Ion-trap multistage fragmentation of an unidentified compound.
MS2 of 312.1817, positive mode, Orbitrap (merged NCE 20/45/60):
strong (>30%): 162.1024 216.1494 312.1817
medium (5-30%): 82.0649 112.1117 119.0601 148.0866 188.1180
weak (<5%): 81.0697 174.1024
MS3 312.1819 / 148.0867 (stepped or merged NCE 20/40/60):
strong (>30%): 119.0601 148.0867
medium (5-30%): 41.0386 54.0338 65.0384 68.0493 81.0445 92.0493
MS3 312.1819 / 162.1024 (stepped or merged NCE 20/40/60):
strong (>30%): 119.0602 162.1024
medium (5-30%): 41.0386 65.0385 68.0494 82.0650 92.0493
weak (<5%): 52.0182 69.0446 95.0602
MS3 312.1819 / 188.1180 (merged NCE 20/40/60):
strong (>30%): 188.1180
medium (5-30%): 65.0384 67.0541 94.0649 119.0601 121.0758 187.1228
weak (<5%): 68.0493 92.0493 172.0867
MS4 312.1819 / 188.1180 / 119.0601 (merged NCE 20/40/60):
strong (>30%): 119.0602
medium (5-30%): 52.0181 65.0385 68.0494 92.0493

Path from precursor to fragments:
C17H22N5O+, minus C9H12N2O gives C8H10N3+
C17H22N5O+, minus C8H10N2O gives C9H12N3+
C17H22N5O+, minus C6H8N2O gives C11H14N3+, minus C4H7N gives C7H7N2+
{"adduct": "[M+H]+", "formula": "C17H21N5O", "smiles": "c1(N2CCCC(COc3ncccn3)C2)ccnc(C2CC2)n1"}
